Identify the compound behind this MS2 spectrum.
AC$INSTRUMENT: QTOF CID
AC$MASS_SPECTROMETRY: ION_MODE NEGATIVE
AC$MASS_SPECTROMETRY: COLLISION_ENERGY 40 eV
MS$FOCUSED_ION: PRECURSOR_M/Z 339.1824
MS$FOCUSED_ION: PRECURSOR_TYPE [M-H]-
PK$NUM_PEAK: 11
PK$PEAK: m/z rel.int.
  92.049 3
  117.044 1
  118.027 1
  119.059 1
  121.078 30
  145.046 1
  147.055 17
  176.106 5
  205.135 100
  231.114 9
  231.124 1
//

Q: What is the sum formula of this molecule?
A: C19H24N4O2
Q: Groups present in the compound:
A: amide; urea; benzene ring; pyridine
Q: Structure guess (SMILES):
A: CC(C)CC(=O)Nc1cccc(CNC(=O)NCc2cccnc2)c1
